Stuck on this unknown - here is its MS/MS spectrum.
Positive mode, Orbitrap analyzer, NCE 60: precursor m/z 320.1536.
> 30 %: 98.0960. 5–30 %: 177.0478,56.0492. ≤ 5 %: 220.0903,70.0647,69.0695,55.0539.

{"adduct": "[M+H]+", "neutral_mass": "319.1467", "precursor_ion": "C15H22N5OS+", "fragments": "98.0960 C6H12N+; 70.0647 C4H8N+; 56.0492 C3H6N+; 55.0539 C4H7+", "formula": "C15H21N5OS", "rdbe": "8", "groups": "methoxy, tertiary amine, thioether, benzene ring, pyrrolidine", "smiles": "COc1ccc(-c2nnc(SCCN3CCCC3)n2N)cc1"}
